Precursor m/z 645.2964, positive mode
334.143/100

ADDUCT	[2M+Na]+
FORMULA	C16H22FNO4
INSTRUMENT	Bruker timsTOF Pro 2
COLLISION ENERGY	40 eV
CCS	248.6
